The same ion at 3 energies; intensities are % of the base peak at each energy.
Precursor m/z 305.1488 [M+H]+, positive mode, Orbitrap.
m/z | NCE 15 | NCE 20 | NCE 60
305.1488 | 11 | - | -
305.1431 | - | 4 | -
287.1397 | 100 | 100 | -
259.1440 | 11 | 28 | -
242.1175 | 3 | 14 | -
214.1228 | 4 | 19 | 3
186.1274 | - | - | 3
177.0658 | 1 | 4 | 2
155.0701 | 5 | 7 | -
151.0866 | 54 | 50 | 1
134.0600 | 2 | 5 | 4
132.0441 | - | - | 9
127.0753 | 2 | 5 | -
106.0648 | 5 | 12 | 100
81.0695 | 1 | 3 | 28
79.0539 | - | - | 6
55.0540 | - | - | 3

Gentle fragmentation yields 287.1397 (C16H19N2O3+) as the main ion, while stronger fragmentation makes 106.0648 (C7H8N+) the main ion.
Fragments: 287.1397 C16H19N2O3+; 259.1440 C15H19N2O2+; 242.1175 C15H16NO2+; 214.1228 C14H16NO+; 151.0866 C8H11N2O+; 106.0648 C7H8N+; 81.0695 C6H9+
Formula: C16H20N2O4
Smiles: NC(=O)Cc1ccc(NC(=O)C2CCCC(C(=O)O)C2)cc1
